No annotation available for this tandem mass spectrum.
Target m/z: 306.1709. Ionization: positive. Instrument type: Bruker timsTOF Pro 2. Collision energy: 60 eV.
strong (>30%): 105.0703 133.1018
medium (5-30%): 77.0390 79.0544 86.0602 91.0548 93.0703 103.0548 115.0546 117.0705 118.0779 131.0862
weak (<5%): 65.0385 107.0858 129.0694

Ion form [M+H]+; neutral M computed as 306.1709 - 1.0073 = 305.1636.
18 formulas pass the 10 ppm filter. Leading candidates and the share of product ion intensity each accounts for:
C18H19N5 -1.4 ppm, 96%
C17H23NO4 +3.0 ppm, 99%
C15H20FN5O -5.1 ppm, 99%
C17H24ClN3 -7.4 ppm, 96%
Parsimony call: C17H23NO4 (+3.0 ppm, RDBE 7) beats C15H20FN5O, which covers the fragments equally but needs more heteroatom kinds.
Going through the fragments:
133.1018 C10H13+, loss of C7H11NO4
131.0862 C10H11+, loss of C7H13NO4
118.0779 C9H10+, loss of C8H14NO4
117.0705 C9H9+, loss of C8H15NO4
115.0546 C9H7+, loss of C8H17NO4
105.0703 C8H9+, loss of C9H15NO4
91.0548 C7H7+, loss of C10H17NO4; benzyl/tropylium
86.0602 C4H8NO+, loss of C13H16O3
77.0390 C6H5+, loss of C11H19NO4; phenyl
These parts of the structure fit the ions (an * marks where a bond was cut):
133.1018 *Cc1c(C)cc(C)cc1C
131.0862 *Cc1c(C)cc(C)cc1C
118.0779 *c1c(C)cc(C)cc1C
117.0705 *c1c(C)cc(C)cc1C
The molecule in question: methyl 4-[2-(2,4,6-trimethylphenyl)acetyl]morpholine-2-carboxylate (C17H23NO4), SMILES COC(=O)C1CN(C(=O)Cc2c(C)cc(C)cc2C)CCO1.
